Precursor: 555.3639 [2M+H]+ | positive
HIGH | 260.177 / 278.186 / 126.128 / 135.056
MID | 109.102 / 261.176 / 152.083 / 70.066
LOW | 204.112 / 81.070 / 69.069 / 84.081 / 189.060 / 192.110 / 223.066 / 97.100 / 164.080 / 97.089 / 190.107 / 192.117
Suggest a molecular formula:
C15H23N3O2
SMILES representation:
CC(C)C(O)C1(CNC(=O)NCc2cccnc2)CC1
Which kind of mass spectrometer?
Bruker timsTOF Pro 2
CE:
20/40/60 eV combined
CCS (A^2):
225.8
